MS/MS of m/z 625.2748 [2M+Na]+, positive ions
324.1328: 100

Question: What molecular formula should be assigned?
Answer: C16H19N3O3
Question: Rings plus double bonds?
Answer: 9
Question: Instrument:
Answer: Bruker timsTOF Pro 2
Question: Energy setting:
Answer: 20 eV
Question: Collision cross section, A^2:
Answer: 289.4
